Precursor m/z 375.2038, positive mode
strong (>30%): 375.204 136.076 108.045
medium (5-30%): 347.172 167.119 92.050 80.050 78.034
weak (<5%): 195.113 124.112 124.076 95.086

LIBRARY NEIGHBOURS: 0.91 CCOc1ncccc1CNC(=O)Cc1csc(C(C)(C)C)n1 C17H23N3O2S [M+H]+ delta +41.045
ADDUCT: [M+H]+
FORMULA: C19H26N4O4
FRAGMENTS: 347.172 C17H23N4O4+; 195.113 C10H15N2O2+; 167.119 C9H15N2O+; 136.076 C8H10NO+; 108.045 C6H6NO+; 92.050 C6H6N+; 80.050 C5H6N+; 78.034 C5H4N+
NAME: N-[(2-ethoxypyridin-3-yl)methyl]-2-{6-methyl-2,4-dioxo-1,3-diazaspiro[4.5]decan-3-yl}acetamide
SMILES: CCOc1ncccc1CNC(=O)CN1C(=O)NC2(CCCCC2C)C1=O
INSTRUMENT: Bruker timsTOF Pro 2
COLLISION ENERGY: 20/40/60 eV combined
CCS: 190.3
